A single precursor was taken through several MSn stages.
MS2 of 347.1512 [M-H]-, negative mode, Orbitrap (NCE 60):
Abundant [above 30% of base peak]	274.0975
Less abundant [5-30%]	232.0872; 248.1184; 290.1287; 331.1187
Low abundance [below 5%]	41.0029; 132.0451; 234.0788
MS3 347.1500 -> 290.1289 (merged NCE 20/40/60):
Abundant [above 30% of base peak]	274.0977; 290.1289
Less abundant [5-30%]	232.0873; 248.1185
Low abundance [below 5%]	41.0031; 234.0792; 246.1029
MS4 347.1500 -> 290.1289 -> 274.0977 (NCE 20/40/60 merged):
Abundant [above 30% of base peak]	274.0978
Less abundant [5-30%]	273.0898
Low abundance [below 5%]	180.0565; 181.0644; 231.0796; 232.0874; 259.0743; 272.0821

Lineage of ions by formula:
C20H19N4O2- -(C2H3NO)-> C18H16N3O- -(CH4)-> C17H12N3O-
Formula	C20H20N4O2
Smiles	CCc1c(-c2ccc(C(=O)NC)nc2)cnc(N)c1-c1ccc(O)cc1
